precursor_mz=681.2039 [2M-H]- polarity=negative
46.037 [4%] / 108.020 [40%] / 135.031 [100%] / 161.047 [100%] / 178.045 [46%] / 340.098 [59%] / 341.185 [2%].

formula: C15H15N7OS
precursor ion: C30H29N14O2S2-
fragments: 340.098 C15H14N7OS-, 178.045 C8H8N3S-
smiles: c1(C(C)Nc2nc(C)nc3scc(C)c23)nnc2c(=O)[nH]ccn12
instrument: Bruker timsTOF Pro 2
collision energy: 60 eV
ccs: 274.1
